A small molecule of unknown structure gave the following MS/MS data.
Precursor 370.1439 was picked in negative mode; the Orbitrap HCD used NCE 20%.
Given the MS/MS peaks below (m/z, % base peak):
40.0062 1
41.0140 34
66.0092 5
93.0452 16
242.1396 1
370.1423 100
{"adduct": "[M-H]-", "fragments": "93.0452 C5H5N2-; 66.0092 C2N3-; 41.0140 CHN2-", "formula": "C19H22ClN5O", "groups": "nitrile; guanidine; benzene ring; pyridine; aryl chloride", "name": "1-[6-(4-chlorophenoxy)hexyl]-2-cyano-3-pyridin-4-ylguanidine", "smiles": "N#CNC(=NCCCCCCOc1ccc(Cl)cc1)Nc1ccncc1"}
